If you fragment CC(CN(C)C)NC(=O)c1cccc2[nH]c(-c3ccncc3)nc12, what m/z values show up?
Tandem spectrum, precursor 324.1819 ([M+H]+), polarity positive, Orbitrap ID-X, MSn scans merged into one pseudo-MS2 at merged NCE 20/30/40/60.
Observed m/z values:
low:
63.0229,81.0335,86.0962,135.0553,140.0495,167.0605,193.0635,206.0589,222.0664
mid:
78.0338,79.0416,90.0338,117.0447,144.0556,194.0714,324.1824
high:
221.0824,279.1243
